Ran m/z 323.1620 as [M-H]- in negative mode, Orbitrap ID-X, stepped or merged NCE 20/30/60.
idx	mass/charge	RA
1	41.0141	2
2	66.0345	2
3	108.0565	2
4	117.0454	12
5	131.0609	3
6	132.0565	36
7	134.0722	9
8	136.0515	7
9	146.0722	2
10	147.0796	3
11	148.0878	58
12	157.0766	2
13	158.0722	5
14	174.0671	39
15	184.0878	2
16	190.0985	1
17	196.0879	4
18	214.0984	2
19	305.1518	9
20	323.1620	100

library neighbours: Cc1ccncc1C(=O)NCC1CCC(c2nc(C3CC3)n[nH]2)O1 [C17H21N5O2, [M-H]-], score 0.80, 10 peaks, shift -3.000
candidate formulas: C16H30ClFOS (+0.9 ppm), C17H20N6O (-1.8 ppm), C14H26F2N2O2S (+3.0 ppm), C19H29ClS (+4.4 ppm); 18 CHNOPSFCl formulas within 5 ppm
formula: C17H20N6O
precursor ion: C17H19N6O-
smiles: Cc1cc(NCC2CCC(c3nc(C4CC4)n[nH]3)O2)c(C#N)cn1
